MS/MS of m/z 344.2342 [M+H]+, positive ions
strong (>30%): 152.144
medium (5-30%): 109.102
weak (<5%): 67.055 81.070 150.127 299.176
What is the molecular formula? C20H29N3O2
Identify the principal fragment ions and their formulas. 152.144 C10H18N+, 109.102 C8H13+
Resolved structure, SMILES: CN(C)C(=O)c1cccc(NC(=O)CN2CCC3(CCCCC3)C2)c1
Annotated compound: 3-(2-{2-azaspiro[4.5]decan-2-yl}acetamido)-N,N-dimethylbenzamide
Which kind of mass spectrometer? Bruker timsTOF Pro 2
Collision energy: 40 eV
CCS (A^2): 189.4
